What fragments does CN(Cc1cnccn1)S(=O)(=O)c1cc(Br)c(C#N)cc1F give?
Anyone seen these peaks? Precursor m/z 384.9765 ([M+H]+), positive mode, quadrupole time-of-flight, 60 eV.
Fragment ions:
mass/charge = 93.045; 93.927; 94.053; 209.085; 236.046
Rel. Int. = 100; 3; 59; 2; 33
